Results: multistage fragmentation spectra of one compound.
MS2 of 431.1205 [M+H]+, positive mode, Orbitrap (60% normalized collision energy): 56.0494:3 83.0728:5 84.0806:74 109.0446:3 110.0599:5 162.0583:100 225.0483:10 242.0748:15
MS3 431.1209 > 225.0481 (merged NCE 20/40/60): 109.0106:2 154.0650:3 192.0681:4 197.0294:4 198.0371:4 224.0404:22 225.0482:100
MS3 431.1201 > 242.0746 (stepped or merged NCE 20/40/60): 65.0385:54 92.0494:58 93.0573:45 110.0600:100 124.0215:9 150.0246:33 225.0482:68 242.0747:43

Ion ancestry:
C20H23N4O3S2+ -(C7H14N2O3S)-> C13H9N2S+
C20H23N4O3S2+ -(C7H11NO3S)-> C13H12N3S+
Top-ranked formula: C20H22N4O3S2. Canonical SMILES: CS(=O)(=O)N1CCCCC1C(=O)N(Cc1ccccn1)c1nc2ccccc2s1.
